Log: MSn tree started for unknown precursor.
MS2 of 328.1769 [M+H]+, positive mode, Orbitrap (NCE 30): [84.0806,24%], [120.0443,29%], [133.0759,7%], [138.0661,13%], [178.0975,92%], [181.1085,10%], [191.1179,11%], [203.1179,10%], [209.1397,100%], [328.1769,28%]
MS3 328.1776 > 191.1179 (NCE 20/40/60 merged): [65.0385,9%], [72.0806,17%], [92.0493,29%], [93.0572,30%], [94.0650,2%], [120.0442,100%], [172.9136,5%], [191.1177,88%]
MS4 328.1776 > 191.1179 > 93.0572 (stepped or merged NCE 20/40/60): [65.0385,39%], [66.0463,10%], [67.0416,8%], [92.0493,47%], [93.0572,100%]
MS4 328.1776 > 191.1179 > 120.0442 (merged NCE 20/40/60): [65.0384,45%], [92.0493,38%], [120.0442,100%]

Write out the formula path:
C17H22N5O2+ -(C6H7N3O)-> C11H15N2O+ -(C5H8NO)-> C6H7N+
C17H22N5O2+ -(C6H7N3O)-> C11H15N2O+ -(C4H9N)-> C7H6NO+
{"formula": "C17H21N5O2", "smiles": "C1(N(C)C(=O)Cc2cccnc2)CCN(c2nccnc2OC)C1"}
